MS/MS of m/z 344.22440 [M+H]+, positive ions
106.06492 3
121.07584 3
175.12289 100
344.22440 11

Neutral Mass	343.2172
Candidate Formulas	C19H26FN5 (-0.3 ppm), C11H30FN7O2S (+1.6 ppm), C18H33NO3S (-2.9 ppm), C16H32F3NOS (+4.2 ppm); 9 CHNOPSFCl formulas within 5 ppm
Formula	C19H26FN5
Fragments	175.12289 C11H15N2+, 106.06492 C7H8N+
Groups	tertiary amine, pyridine, piperidine, pyrimidine, aryl fluoride
Smiles	c1ccnc(CN2CCCC(N(C)c3ncnc(C(C)C)c3F)C2)c1
Instrument	Orbitrap ID-X
Collision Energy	NCE 30
